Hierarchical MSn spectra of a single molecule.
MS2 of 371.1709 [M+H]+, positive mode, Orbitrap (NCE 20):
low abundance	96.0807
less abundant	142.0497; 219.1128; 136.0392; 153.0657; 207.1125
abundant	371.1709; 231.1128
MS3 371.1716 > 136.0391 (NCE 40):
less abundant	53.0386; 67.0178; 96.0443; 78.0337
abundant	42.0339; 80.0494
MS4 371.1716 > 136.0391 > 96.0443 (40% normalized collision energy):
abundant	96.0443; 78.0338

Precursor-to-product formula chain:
C19H23N4O4+ -(C12H17N3O2)-> C7H6NO2+ -(C2O)-> C5H6NO+
State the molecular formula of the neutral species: C19H22N4O4. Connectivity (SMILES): Cc1nc(C(=O)N2CC3(CCN(C(=O)c4ccn(C)c(=O)c4)C3)C2)c(C)o1.
